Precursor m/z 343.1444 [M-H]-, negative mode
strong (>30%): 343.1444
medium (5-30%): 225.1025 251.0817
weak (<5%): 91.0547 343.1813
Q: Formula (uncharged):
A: C22H20N2O2
Q: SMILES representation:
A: Cc1ccc(NC(=O)c2cccc(NC(=O)Cc3ccccc3)c2)cc1
Q: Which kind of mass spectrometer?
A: Orbitrap ID-X
Q: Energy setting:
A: NCE 20
